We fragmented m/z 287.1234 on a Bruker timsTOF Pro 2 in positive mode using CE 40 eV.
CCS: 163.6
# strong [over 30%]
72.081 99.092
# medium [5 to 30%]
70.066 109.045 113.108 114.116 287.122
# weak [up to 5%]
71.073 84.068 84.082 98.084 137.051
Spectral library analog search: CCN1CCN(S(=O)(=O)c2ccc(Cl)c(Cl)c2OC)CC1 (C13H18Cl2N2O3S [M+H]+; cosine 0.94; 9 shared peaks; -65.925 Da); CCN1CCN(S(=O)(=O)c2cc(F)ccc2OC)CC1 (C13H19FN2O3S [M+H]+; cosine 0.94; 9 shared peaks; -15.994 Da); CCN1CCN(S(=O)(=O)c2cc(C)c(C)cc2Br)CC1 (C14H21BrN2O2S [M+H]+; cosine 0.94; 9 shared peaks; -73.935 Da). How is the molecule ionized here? [M+H]+. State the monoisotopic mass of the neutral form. 286.1151. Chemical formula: C13H19FN2O2S. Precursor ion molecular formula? C13H20FN2O2S+. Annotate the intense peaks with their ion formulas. 113.108 C6H13N2+; 99.092 C5H11N2+; 72.081 C4H10N+. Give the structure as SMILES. CCN1CCN(S(=O)(=O)c2ccc(F)c(C)c2)CC1.
